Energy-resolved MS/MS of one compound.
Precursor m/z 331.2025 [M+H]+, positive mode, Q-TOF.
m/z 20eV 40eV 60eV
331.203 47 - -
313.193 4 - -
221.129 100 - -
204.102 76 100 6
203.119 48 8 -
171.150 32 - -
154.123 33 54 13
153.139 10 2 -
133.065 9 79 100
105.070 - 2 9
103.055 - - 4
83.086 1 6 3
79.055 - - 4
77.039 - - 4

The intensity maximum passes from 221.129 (C12H17N2O2+) at low energy to 133.065 (C9H9O+) at high energy.
{"fragments": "221.129 C12H17N2O2+; 204.102 C12H14NO2+; 203.119 C12H15N2O+; 171.150 C9H19N2O+; 154.123 C9H16NO+; 153.139 C9H17N2+; 133.065 C9H9O+", "formula": "C19H26N2O3", "smiles": "O=C(Cc1ccc2c(c1)CCO2)NCCNC(=O)CC1CCCC1"}
